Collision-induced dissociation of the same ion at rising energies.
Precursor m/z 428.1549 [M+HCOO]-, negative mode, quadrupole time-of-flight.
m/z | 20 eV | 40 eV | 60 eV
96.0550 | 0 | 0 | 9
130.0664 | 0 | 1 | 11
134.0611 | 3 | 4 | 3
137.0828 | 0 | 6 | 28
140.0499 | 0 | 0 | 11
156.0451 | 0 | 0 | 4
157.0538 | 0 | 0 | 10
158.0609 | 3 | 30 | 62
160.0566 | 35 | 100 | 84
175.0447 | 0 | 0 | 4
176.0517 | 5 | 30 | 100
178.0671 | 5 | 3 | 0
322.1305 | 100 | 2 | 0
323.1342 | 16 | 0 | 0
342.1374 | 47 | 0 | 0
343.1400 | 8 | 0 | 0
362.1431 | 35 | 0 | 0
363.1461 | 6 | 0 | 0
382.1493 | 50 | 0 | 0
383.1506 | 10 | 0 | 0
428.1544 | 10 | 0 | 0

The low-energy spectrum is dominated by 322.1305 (C17H16N5O2-), the high-energy spectrum by 176.0517 (C10H7FNO-).
Q: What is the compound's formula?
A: C17H20F3N5O2
Q: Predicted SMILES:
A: N(Cc1ccc(C)cc1OCC(F)(F)F)C(=O)NC1CCc2ncnn2C1
